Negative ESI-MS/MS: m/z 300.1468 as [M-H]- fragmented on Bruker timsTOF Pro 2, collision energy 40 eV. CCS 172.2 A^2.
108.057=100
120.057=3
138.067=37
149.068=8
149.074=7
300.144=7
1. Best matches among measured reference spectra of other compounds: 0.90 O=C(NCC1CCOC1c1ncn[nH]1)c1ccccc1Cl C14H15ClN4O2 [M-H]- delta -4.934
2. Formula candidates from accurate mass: C15H19N5O2 (+0.7 ppm), C15H27NOS2 (+2.2 ppm), C10H22F3N5S (-2.4 ppm), C13H18F3N5 (+8.8 ppm); 23 CHNOPSFCl formulas within 10 ppm
3. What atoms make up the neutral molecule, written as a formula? C15H19N5O2
4. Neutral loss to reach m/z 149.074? C7H9N3O
5. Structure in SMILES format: CCc1cccnc1C(=O)NCC1CCOC1c1ncn[nH]1
